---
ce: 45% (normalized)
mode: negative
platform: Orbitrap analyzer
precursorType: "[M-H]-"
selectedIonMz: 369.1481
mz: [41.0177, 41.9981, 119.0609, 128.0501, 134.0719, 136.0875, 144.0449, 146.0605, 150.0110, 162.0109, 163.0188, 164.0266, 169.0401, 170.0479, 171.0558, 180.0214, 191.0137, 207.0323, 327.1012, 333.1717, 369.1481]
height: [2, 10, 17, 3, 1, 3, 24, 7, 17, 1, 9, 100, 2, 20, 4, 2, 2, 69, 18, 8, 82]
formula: C20H23ClN4O
precursor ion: C20H22ClN4O-
neutral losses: C3H6 (propene) to 327.1012
diagnostic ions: 41.9981 = cyanate
smiles: c1(CC(=O)NC2CCCc3cn(C(C)C)nc32)c[nH]c2cccc(Cl)c12
